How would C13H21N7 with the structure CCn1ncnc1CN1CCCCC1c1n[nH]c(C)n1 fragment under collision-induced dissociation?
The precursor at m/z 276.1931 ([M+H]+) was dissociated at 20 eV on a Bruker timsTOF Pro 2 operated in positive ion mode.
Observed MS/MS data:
m/z 179.1299; h 100; ann C9H15N4+
m/z 193.1453; h 20; ann C10H17N4+
m/z 276.1940; h 10; ann C13H22N7+
